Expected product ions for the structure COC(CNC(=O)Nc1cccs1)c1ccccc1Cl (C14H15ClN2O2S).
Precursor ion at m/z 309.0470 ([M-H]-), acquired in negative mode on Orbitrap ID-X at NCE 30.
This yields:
strong (>30%): 98.0068 [C4H4NS-] 152.0272 [C8H7ClN-]
medium (5-30%): 41.9982 [CNO-]
